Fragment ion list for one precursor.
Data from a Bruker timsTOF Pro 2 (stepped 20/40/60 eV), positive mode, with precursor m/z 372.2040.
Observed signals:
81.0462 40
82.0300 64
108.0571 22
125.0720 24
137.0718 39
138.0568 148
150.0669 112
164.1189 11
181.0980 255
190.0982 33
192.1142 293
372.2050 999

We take [M+H]+, so the intact neutral weighs 372.2040 - 1.0073 = 371.1967 Da.
Exam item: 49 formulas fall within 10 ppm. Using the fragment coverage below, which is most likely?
C16H26FN5O4 -0.4 ppm, 100%
C17H30N3O4P -1.8 ppm, 100%
C19H25N5O3 +2.7 ppm, 100%
C13H27F2N5O5 -3.5 ppm, 100%
C14H26ClN9O +5.0 ppm, 100%
Tie-break: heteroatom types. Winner C19H25N5O3 (+2.7 ppm, RDBE 10); runner-up C16H26FN5O4 needs more element kinds.
Consistent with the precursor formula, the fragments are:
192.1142 C10H14N3O+, loss of C9H12N2O2
181.0980 C9H13N2O2+, loss of C10H13N3O
150.0669 C7H8N3O+, loss of C12H18N2O2
138.0568 C7H8NO2+, loss of C12H18N4O
82.0300 C4H4NO+, loss of C15H22N4O2
The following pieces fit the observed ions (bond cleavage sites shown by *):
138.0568 *C(=O)c1c(C)noc1CC
82.0300 *c1onc(C)c1*
So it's C1C(c2ccnc(N3CCCC3)n2)OCCN1C(=O)c1c(C)noc1CC, which fits C19H25N5O3.
Isomers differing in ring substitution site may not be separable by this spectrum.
